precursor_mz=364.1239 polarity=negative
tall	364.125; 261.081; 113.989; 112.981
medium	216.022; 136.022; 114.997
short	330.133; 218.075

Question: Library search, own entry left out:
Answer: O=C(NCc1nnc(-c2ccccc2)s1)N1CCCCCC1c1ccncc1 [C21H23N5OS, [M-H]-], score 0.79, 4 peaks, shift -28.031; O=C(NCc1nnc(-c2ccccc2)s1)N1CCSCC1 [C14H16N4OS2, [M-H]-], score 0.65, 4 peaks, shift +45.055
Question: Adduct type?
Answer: [M-H]-
Question: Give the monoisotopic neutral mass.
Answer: 365.1310
Question: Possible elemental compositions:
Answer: C19H19N5OS (+0.4 ppm), C12H22F3NO8 (+3.9 ppm), C12H23ClF3N3O4 (-4.8 ppm), C11H26ClF2N5S2 (+7.0 ppm), C17H29Cl2NOS (-9.6 ppm); 88 CHNOPSFCl formulas within 10 ppm
Question: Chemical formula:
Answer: C19H19N5OS
Question: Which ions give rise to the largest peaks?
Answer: 261.081 C12H13N4OS-
Question: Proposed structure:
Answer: O=C(NCc1nnc(-c2ccccc2)s1)N1CCCC1c1ccncc1
Question: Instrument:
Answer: Bruker timsTOF Pro 2
Question: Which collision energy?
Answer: stepped 20/40/60 eV
Question: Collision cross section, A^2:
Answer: 190.9
